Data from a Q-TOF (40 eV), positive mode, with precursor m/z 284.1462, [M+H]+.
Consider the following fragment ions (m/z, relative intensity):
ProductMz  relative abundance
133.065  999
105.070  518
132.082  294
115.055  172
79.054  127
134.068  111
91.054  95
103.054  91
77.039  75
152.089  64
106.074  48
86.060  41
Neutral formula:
C15H19F2NO2
Deduced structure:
FC(F)CC(C)(C)C(=O)NC1c2ccccc2CC1O
